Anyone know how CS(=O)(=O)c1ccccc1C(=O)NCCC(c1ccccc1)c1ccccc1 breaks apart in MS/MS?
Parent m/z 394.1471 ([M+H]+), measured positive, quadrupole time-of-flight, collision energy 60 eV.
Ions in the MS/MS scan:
mz,intensity,formula
80.0261,4,
81.0340,8,
91.0549,7,C7H7+
92.0259,5,
97.0112,2,C5H5S+
104.0262,12,C7H4O+
109.0111,3,C6H5S+
109.0290,9,
110.0364,3,
120.0211,6,
121.0288,5,
125.0062,2,C6H5OS+
151.9933,18,C7H4O2S+
153.0006,6,C7H5O2S+
183.0119,100,C8H7O3S+
